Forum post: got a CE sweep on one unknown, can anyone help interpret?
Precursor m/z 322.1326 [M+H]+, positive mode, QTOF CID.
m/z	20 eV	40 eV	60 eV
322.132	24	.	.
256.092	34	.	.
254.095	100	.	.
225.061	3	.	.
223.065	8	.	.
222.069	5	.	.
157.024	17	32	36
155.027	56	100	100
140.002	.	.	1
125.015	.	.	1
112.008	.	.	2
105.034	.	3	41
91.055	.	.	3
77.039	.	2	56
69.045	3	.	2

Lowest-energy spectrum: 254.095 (C13H17ClNO2+) on top. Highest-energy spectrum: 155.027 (C8H8ClO+) on top.
Write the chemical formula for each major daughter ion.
254.095 C13H17ClNO2+; 155.027 C8H8ClO+; 105.034 C7H5O+; 77.039 C6H5+
Provide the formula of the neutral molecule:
C16H20ClN3O2
Suggested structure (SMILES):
COc1ccc(CN2CC(OC)CC2c2ncc[nH]2)cc1Cl
